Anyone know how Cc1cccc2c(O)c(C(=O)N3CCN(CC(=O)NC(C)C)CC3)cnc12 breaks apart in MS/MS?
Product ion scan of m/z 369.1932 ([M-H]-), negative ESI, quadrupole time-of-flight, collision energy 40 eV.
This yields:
mz,intensity
143.0826,2
157.0540,9
158.0612,13
171.0691,12
184.0769,3
184.1457,10
185.0485,4
201.0669,5
214.0756,6
227.0829,7
229.0986,7
255.1084,2
256.1103,3
268.1097,3
270.1257,27
282.1259,18
284.1413,47
327.1471,2
369.1945,100
Ion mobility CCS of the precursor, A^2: 197.3
